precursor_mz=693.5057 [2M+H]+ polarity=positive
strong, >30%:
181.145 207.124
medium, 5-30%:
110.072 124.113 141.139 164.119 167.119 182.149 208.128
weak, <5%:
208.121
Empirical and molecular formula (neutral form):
C18H30N6O
Can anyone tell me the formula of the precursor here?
C36H61N12O2+
Output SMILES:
CC(C)C(NC(=O)NC1CCN(C2CC2)CC1)c1nnc2n1CCC2
Instrument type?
Bruker timsTOF Pro 2
Which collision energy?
60 eV
CCS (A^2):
271.5
